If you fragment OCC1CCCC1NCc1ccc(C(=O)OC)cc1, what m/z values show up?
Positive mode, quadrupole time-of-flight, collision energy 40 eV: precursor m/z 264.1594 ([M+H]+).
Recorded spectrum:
77.039 | 4.5
79.055 | 4.6
81.070 | 7.9
90.047 | 2.1
91.055 | 5.8
118.042 | 4.8
121.066 | 100.0
149.061 | 70.3
CCS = 167.1
